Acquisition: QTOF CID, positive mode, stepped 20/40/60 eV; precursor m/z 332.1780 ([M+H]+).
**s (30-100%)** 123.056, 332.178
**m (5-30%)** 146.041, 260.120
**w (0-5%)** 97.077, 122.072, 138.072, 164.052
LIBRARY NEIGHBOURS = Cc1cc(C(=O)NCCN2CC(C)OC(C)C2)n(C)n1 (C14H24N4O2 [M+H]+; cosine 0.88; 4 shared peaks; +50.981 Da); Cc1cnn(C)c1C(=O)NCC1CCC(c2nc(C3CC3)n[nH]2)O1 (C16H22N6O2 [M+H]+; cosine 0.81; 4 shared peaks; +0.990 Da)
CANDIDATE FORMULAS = C18H22FN3O2 (+3.4 ppm), C21H21N3O (+6.8 ppm), C23H22FN (-8.8 ppm); 36 CHNOPSFCl formulas within 10 ppm
FORMULA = C18H22FN3O2
FRAGMENTS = 260.120 C14H15FN3O+; 146.041 C9H5FN+; 138.072 C8H9FN+
SMILES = Cc1c(C(=O)N2CC(c3cccc(F)c3)OCC2(C)C)cnn1C
NAME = 4-(1,5-dimethyl-1H-pyrazole-4-carbonyl)-2-(3-fluorophenyl)-5,5-dimethylmorpholine
